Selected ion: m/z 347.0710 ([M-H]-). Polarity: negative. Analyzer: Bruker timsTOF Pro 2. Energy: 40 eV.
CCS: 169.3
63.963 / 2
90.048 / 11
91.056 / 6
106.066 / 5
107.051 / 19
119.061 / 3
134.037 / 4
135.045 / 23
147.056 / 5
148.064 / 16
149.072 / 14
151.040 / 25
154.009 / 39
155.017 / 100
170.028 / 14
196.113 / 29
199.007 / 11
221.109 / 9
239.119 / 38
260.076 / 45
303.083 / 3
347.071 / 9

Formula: C16H16N2O5S
Smiles: Cc1cc(C(N)=O)ccc1NS(=O)(=O)c1ccc(C(=O)O)c(C)c1
